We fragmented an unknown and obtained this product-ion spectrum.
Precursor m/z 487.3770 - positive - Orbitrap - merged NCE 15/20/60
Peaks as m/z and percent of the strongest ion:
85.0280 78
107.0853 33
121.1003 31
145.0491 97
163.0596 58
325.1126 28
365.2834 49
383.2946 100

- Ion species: [M+H-H2O]+
- Formula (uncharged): C31H52O5
- Structure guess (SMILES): COC(C)(C)C(O)C(O)CC(C)C1=C2CC(O)C3C4(C)CCC(=O)C(C)(C)C4CCC3(C)C2(C)CC1
- So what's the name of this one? 25-MethoxyalisolA
- Which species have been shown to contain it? Alisma plantago-aquatica
